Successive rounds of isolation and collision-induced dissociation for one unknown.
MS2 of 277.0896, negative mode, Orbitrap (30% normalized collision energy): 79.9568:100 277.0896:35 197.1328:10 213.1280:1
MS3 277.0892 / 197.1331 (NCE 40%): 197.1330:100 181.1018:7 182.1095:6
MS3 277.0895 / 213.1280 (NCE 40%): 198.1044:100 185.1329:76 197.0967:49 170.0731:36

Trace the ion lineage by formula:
C15H17O3S-, minus O3S gives C15H17-
- What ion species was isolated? [M-H]-
- Suggest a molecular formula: C15H18O3S
- Any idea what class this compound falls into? Lipids and lipid-like molecules > Prenol lipids > Sesquiterpenoids
- Proposed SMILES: c1cc(C)c2c(S(=O)(=O)O)cc(C)c-2cc1C(C)C
- What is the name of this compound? Gualenic acid
